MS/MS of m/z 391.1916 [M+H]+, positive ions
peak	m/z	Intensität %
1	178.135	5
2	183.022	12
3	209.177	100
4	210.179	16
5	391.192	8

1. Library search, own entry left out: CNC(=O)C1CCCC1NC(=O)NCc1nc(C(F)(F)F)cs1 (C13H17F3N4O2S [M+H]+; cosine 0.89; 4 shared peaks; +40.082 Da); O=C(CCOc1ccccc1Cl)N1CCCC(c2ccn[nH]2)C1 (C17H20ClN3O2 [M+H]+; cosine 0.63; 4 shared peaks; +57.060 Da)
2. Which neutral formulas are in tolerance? C18H26N6O2S (+1.4 ppm), C25H26O4 (+3.1 ppm), C19H31ClO6 (+8.7 ppm); 100 CHNOPSFCl formulas within 10 ppm
3. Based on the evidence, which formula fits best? C18H26N6O2S
4. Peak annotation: 209.177 C11H21N4+, 183.022 C7H7N2O2S+, 178.135 C10H16N3+
5. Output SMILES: CN(C(=O)Nc1nc2c(s1)COCC2)C1CCN(CCn2cccn2)CC1
6. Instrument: Bruker timsTOF Pro 2
7. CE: 20 eV
8. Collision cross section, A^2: 194.1
